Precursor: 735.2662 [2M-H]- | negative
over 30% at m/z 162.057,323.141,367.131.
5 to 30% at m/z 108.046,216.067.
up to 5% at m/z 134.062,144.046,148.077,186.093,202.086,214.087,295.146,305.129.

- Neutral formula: C20H20N2O5
- Annotate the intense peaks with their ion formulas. 367.131 C20H19N2O5-; 323.141 C19H19N2O3-; 216.067 C12H10NO3-; 162.057 C9H8NO2-; 108.046 C6H6NO-
- Structure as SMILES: CC1Oc2ccccc2N(CCC(=O)NC(C(=O)O)c2ccccc2)C1=O
- Which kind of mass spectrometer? Bruker timsTOF Pro 2
- Energy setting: stepped 20/40/60 eV
- CCS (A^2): 257.4
